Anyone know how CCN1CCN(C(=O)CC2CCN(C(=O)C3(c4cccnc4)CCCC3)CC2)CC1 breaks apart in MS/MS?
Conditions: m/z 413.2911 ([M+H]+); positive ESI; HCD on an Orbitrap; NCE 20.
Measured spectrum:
# +++ (over 30%)
413.291 [C24H37N4O2+]
# ++ (5 to 30%)
146.096 [C10H12N+]
# + (up to 5%)
115.122 [C6H15N2+], 222.196 [C13H24N3+]
